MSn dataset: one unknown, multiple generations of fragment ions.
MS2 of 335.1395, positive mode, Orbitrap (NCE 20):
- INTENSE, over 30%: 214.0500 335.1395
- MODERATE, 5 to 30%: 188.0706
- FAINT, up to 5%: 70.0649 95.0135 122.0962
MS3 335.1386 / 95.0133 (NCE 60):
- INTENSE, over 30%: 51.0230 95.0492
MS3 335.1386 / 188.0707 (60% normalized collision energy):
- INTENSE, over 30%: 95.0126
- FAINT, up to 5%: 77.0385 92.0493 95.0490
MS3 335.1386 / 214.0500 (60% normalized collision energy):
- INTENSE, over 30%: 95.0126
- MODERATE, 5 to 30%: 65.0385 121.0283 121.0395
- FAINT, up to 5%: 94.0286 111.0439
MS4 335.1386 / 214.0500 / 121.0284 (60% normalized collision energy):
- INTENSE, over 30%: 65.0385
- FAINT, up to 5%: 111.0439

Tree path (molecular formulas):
C20H19N2O3+, minus C15H16N2O gives C5H3O2+
C20H19N2O3+, minus C9H9NO gives C11H10NO2+
C20H19N2O3+, minus C8H11N gives C12H8NO3+
Precursor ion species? [M+H]+
What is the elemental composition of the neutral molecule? C20H18N2O3
What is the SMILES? Cc1cc(C)cc(NC(=O)c2ccc(NC(=O)c3ccco3)cc2)c1
